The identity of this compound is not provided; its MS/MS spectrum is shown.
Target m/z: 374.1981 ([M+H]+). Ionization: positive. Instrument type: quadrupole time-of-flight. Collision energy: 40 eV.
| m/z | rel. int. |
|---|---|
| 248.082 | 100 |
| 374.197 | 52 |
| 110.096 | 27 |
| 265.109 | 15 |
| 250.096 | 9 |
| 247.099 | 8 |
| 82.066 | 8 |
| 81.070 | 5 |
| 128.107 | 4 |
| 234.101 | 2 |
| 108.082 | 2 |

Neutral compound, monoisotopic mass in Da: 373.1903. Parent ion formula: C22H24N5O+. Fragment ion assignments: 265.109 C15H13N4O+; 250.096 C15H12N3O+; 248.082 C15H10N3O+; 247.099 C15H11N4+; 110.096 C7H12N+; 82.066 C5H8N+; 81.070 C6H9+. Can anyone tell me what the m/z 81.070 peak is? C6H9+. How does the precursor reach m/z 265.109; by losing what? C7H11N. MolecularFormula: C22H23N5O. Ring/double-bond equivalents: 14. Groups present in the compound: amide, tertiary amine, benzene ring, pyridine, piperidine, pyrazole. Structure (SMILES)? O=C(NC1CN2CCC1CC2)c1cn(-c2ccccc2)nc1-c1cccnc1.
